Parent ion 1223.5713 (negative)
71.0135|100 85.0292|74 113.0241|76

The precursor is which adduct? [M-H]-. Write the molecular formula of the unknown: C57H92O28. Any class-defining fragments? 113.0241 = hexuronic-acid or hexose ring fragment. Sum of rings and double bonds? 12. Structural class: Prenol lipids / Terpene glycosides. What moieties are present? ester, alcohol, glycoside. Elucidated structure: CC1OC(OC2C(OC(=O)C34CCC(C)(C)CC3C3=CCC5C6(C)CC(O)C(OC7OC(CO)C(O)C(O)C7O)C(C)(CO)C6C(O)CC5(C)C3(C)CC4O)OCC(O)C2O)C(O)C(O)C1OC1OCC(O)C(OC2OCC(O)(CO)C2O)C1O. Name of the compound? Butyroside B. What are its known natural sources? Diploknema butyracea. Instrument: Orbitrap ID-X. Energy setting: 60% (normalized).
